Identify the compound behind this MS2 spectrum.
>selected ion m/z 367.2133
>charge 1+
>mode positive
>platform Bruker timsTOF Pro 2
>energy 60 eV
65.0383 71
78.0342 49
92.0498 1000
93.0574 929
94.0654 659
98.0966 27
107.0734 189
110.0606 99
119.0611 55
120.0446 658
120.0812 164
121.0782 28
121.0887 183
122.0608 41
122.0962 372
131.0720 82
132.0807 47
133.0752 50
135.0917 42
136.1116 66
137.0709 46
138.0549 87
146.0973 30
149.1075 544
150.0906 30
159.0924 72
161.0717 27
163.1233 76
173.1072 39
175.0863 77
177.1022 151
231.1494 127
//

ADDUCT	[M+H]+
FORMULA	C21H26N4O2
SMILES	Cc1cc(C(=O)N2CC(C)(C)N(C(=O)c3ccnc(C)c3)CC2C)ccn1
